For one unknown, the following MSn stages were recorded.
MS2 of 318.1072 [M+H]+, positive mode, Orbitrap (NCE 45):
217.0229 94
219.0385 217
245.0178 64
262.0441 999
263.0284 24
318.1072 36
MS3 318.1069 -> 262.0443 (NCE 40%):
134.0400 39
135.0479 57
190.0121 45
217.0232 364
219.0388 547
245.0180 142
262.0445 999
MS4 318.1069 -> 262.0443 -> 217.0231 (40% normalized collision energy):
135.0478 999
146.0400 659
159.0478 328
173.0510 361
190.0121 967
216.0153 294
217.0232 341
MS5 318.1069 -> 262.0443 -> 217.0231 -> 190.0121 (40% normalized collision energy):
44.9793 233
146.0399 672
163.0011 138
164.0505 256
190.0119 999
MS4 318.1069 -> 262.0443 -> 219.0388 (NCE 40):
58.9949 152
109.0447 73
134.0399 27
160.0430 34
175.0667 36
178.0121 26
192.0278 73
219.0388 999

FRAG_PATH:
C16H17FN3OS+ -(C4H8)-> C12H9FN3OS+ -(CH3NO)-> C11H6FN2S+ -(CHN)-> C10H5FNS+
C16H17FN3OS+ -(C4H8)-> C12H9FN3OS+ -(CHNO)-> C11H8FN2S+
1. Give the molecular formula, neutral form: C16H16FN3OS
2. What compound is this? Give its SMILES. CC(C)(C)NC(=O)c1csc2nc(-c3ccc(F)cc3)cn12
